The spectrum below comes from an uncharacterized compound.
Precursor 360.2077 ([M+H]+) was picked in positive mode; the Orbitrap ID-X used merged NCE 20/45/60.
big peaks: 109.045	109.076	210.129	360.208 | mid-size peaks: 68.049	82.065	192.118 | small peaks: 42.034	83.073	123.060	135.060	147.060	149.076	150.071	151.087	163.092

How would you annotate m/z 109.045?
C7H6F+
State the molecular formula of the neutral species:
C20H26FN3O2
Elucidated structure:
Cc1n[nH]c(C)c1CCC(=O)N1CCC(CO)(Cc2ccc(F)cc2)C1
